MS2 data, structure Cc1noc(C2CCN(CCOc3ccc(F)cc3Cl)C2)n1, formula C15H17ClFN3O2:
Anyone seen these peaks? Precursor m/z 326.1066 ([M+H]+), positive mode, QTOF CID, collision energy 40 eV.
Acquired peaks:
```
68.050 : 0.16 C4H6N+
83.061 : 0.11 C4H7N2+
96.082 : 1.00 C6H10N+
111.056 : 0.29
124.077 : 0.11
125.075 : 0.27
152.084 : 0.13
180.114 : 0.16
```
CCS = 173.9
